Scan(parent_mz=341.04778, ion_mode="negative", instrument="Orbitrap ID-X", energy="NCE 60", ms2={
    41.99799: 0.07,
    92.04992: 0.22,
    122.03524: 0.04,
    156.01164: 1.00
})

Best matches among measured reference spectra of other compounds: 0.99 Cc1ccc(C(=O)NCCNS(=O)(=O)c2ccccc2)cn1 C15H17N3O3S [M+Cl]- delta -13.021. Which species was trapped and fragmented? [M+Cl]-. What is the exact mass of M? 306.0787. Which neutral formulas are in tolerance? C13H14N4O3S (-0.9 ppm), C14H20Cl2O3 (-1.9 ppm), C13H11F5N2O (-2.5 ppm), C10H12F2N4O5 (+2.6 ppm), C13H17ClF2N2S (+4.8 ppm); 33 CHNOPSFCl formulas within 5 ppm. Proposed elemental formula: C13H14N4O3S. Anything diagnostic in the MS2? 41.99799 = cyanate. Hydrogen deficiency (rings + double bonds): 9. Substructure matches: amide; sulfonamide; benzene ring. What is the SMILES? O=C(NCCNS(=O)(=O)c1ccccc1)c1cnccn1.
